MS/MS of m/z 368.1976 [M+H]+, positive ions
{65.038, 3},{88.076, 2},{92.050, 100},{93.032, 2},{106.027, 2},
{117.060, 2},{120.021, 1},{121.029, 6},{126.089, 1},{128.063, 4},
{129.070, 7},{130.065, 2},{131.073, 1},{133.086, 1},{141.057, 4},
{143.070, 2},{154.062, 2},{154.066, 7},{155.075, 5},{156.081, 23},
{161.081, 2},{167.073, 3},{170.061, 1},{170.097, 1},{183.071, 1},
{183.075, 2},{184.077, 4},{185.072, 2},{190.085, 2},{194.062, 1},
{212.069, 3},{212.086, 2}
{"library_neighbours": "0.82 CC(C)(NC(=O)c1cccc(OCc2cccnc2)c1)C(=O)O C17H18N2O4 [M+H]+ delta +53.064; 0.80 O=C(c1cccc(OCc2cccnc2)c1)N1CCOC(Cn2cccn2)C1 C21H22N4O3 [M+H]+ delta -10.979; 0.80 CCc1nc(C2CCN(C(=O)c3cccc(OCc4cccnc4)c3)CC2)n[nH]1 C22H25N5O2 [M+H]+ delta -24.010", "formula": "C21H25N3O3", "fragments": "184.077 C12H10NO+, 167.073 C12H9N+, 156.081 C11H10N+, 155.075 C11H9N+, 154.066 C11H8N+, 141.057 C10H7N+, 121.029 C7H5O2+, 92.050 C6H6N+", "smiles": "O=C(c1cccc(OCc2cccnc2)c1)N1CCC(N2CCOCC2)C1", "instrument": "Bruker timsTOF Pro 2", "collision_energy": "60 eV", "ccs": "179.9"}
